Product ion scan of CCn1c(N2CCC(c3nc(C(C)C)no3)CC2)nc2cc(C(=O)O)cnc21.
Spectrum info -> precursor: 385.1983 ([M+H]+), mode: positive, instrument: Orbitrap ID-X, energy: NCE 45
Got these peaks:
191.0566 = 18 (C8H7N4O2+)
217.0724 = 5 (C10H9N4O2+)
219.0878 = 100 (C10H11N4O2+)
245.1036 = 30 (C12H13N4O2+)
273.0990 = 10
273.1351 = 21 (C14H17N4O2+)
301.1301 = 15
